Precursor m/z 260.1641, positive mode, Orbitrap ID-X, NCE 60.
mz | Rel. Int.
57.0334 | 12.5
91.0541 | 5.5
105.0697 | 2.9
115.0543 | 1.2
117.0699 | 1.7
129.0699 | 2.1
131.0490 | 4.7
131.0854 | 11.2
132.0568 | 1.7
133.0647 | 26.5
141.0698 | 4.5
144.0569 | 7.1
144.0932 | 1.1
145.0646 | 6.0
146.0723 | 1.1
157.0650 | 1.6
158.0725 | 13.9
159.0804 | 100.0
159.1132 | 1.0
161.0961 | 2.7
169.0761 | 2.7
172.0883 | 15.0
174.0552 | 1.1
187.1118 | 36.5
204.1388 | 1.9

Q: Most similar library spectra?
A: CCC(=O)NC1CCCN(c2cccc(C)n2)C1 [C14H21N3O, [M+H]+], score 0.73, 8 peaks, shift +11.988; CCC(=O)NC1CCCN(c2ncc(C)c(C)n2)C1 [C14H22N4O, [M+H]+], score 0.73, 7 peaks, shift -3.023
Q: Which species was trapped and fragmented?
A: [M+H]+
Q: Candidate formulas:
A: C16H21NO2 (-1.6 ppm), C11H22ClN5 (+1.7 ppm), C11H21F4NO (+3.5 ppm), C9H21N7S (-4.2 ppm), C9H18FN7O (+4.4 ppm); 6 CHNOPSFCl formulas within 5 ppm
Q: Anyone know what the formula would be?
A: C16H21NO2
Q: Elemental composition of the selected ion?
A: C16H22NO2+
Q: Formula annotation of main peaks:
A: 187.1118 C13H15O+; 159.0804 C11H11O+; 133.0647 C9H9O+
Q: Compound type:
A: Benzenoids / Indanes
Q: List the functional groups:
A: amide; benzene ring
Q: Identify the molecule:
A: Ramelteon
Q: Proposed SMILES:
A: CCC(=O)NCCC1CCc2ccc3c(c21)CCO3
